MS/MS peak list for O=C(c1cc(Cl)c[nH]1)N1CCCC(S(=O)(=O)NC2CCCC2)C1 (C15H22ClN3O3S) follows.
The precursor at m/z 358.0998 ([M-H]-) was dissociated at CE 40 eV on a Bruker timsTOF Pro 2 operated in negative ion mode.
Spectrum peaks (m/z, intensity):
# W (0-5%)
211.064, 126.983
# M (5-30%)
231.117, 99.996, 64.971, 63.963
# S (30-100%)
209.049, 148.044, 143.002
Ion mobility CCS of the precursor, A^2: 178.0
